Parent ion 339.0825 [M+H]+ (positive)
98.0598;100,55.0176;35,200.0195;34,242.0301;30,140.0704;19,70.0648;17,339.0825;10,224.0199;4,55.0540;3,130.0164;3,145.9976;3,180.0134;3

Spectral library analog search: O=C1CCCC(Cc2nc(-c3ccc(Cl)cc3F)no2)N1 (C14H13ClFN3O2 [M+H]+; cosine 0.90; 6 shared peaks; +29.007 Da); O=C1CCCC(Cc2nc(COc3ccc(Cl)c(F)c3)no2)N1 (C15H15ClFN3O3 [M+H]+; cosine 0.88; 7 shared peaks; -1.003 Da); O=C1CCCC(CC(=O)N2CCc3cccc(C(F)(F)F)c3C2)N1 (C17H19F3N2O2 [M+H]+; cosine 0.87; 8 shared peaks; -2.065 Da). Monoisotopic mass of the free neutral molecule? 338.0757. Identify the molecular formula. C12H14ClF3N4O2. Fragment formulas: 242.0301 C7H8ClF3N3O+; 200.0195 C5H6ClF3N3+; 140.0704 C7H10NO2+; 98.0598 C5H8NO+; 55.0176 C3H3O+. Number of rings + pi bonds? 6. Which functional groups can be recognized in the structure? amide, lactam, pyrazole, trifluoromethyl, aryl chloride. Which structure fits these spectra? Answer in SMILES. C1CCC(=O)NC1CC(=O)Nc1nn(CC(F)(F)F)cc1Cl. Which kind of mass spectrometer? Orbitrap ID-X. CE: NCE 20/30/60 merged.
